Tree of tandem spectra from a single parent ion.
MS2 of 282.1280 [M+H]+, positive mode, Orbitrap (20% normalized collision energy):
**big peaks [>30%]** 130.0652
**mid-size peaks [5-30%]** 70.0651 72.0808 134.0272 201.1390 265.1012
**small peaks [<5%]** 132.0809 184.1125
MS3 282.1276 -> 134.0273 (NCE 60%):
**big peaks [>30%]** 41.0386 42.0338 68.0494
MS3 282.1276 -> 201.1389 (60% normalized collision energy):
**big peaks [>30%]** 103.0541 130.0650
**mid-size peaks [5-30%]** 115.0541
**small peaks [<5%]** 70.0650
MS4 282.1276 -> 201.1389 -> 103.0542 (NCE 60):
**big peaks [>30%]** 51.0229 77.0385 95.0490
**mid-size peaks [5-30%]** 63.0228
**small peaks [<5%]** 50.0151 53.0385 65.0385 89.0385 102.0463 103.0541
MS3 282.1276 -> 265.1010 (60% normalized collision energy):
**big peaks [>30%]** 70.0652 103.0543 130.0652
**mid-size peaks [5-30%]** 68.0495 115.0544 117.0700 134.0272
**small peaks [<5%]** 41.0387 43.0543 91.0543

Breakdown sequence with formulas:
C13H20N3O2S+ -(C9H12N2)-> C4H8NO2S+
C13H20N3O2S+ -(H3N)-> C13H17N2O2S+
1. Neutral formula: C13H19N3O2S
2. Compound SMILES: NC1c2ccccc2CC1NS(=O)(=O)N1CCCC1
